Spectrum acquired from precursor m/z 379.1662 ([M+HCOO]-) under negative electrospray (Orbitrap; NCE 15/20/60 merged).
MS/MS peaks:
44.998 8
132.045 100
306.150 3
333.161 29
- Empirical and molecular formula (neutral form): C21H22N2O2
- Tentative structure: N#CCc1ccc(OCc2cccc(NC(=O)C3CCCC3)c2)cc1
